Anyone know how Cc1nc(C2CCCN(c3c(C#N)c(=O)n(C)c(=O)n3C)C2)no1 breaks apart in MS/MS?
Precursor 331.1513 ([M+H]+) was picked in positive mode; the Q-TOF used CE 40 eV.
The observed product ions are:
S 30-100%	289.142 [C13H17N6O2+]	244.083 [C11H10N5O2+]	232.120 [C11H14N5O+]	221.104 [C10H13N4O2+]	215.093 [C11H11N4O+]	206.092 [C10H12N3O2+]	187.063 [C9H7N4O+]	181.072 [C7H9N4O2+]	176.086	168.077 [C7H10N3O2+]	148.088 [C8H10N3+]	124.088 [C6H10N3+]	111.056 [C5H7N2O+]	109.040 [C5H5N2O+]	107.025 [C5H3N2O+]	82.029 [C4H4NO+]
Collision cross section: 171.5
